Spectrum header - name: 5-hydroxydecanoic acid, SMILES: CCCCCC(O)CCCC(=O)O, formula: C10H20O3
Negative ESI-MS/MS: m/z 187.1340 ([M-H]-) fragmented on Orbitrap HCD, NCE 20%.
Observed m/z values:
LARGE (> 30 %):
141.1283 187.1337
MEDIUM (5–30 %):
71.0499 99.0812 113.0970 169.1234
SMALL (≤ 5 %):
185.1180
